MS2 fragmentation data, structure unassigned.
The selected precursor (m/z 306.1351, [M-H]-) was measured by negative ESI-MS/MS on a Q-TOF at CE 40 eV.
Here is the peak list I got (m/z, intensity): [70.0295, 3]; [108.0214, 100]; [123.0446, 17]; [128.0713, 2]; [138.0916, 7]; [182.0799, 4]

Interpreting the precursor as [M-H]- gives M = 306.1351 + 1.0073, i.e. 307.1424 Da.
25 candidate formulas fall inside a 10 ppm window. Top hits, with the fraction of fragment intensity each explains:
C9H21N7O3S -0.9 ppm, 100%
C16H21NO5 +1.3 ppm, 100%
C13H22FNO6 -2.4 ppm, 100%
C11H22ClN5O3 +4.1 ppm, 100%
Equal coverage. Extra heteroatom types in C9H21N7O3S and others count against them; C16H21NO5 stands (+1.3 ppm, RDBE 7).
MS2 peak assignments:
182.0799 C9H12NO3-, loss of C7H8O2
138.0916 C8H12NO-, loss of C8H8O4
123.0446 C7H7O2-, loss of C9H13NO3
108.0214 C6H4O2-, loss of C10H16NO3
70.0295 C3H4NO-, loss of C13H16O4
For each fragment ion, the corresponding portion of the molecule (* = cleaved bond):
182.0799 *CCC(=O)N1CCC(C)(C(=O)O)C1
138.0916 *CCC(=O)N1CCC(*)(C)C1
123.0446 *Oc1ccccc1OC
108.0214 *Oc1ccccc1O*
Output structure C(CC(=O)N1CCC(C)(C(=O)O)C1)Oc1ccccc1OC, formula C16H21NO5.
